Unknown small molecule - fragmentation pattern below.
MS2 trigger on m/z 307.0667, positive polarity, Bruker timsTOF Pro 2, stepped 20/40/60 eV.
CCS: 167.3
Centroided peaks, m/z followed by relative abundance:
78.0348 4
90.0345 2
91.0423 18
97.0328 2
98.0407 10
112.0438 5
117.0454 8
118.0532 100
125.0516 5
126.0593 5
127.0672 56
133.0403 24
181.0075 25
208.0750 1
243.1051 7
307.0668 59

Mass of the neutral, [M+H]+ basis: 307.0667 - 1.0073 = 306.0594 Da
My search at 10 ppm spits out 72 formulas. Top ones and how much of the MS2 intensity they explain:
C10H12F2N4O3S -1.3 ppm, 100%
C13H11FN4O2S +2.4 ppm, 100%
C11H16FN2O3PS -3.0 ppm, 100%
C7H13F3N4O4S -5.0 ppm, 100%
Both C13H11FN4O2S and C10H12F2N4O3S account for the product ions equally. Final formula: C13H11FN4O2S (+2.4 ppm, RDBE 10).
The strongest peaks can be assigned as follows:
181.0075 C7H5N2O2S+, loss of C6H7FN2
127.0672 C6H8FN2+, loss of C7H4N2O2S
125.0516 C6H6FN2+, loss of C7H6N2O2S
98.0407 C5H5FN+, loss of C8H7N3O2S
Likely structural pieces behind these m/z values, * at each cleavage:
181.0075 *S(=O)(=O)c1c[nH]c2ncccc12
127.0672 *N(C)c1ncccc1F
125.0516 *N(C)c1ncccc1F
98.0407 *c1ncccc1F
Note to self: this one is CN(c1ncccc1F)S(=O)(=O)c1c[nH]c2ncccc12, C13H11FN4O2S.
